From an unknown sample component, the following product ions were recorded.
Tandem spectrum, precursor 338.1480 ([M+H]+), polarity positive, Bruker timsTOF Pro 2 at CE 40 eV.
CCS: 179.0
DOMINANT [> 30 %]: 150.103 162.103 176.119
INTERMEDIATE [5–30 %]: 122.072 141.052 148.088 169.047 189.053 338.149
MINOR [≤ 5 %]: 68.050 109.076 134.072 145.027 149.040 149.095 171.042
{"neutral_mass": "337.1402", "precursor_ion": "C17H19F3N3O+", "fragments": "189.053 C9H8F3O+, 169.047 C9H7F2O+, 162.103 C9H12N3+, 150.103 C8H12N3+, 149.040 C9H6FO+, 145.027 C7H4F3+", "formula": "C17H18F3N3O", "rdbe": "9", "groups": "benzene ring; trifluoromethyl", "smiles": "FC(F)(F)c1ccc(OCCn2nc(C3CC3)nc2C2CC2)cc1"}
